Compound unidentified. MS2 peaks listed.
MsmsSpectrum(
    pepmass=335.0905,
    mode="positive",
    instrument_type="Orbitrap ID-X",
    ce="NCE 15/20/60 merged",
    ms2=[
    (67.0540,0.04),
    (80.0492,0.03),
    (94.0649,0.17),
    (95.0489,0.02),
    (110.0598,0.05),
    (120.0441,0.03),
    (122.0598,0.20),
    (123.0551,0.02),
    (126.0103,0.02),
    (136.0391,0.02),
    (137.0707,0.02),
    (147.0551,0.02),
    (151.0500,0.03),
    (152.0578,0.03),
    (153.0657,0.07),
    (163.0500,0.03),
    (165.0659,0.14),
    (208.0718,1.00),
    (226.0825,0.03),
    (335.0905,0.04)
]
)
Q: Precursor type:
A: [M+H]+
Q: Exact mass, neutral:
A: 334.0833
Q: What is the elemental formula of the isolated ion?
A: C15H16ClN4O3+
Q: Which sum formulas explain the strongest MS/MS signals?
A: 208.0718 C9H10N3O3+, 165.0659 C8H9N2O2+, 153.0657 C7H9N2O2+, 122.0598 C7H8NO+, 120.0441 C7H6NO+, 94.0649 C6H8N+
Q: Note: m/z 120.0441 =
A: C7H6NO+
Q: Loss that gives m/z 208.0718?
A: C6H6ClN
Q: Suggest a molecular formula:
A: C15H15ClN4O3
Q: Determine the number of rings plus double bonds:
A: 10
Q: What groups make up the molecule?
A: urea; benzene ring; pyrrolidine; pyrimidine; aryl chloride
Q: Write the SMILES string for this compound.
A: O=C(Nc1ccccc1Cl)N1CCC(c2cc(=O)[nH]c(=O)[nH]2)C1
Q: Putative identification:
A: N-(2-chlorophenyl)-3-(2,6-dioxo-1,2,3,6-tetrahydropyrimidin-4-yl)pyrrolidine-1-carboxamide
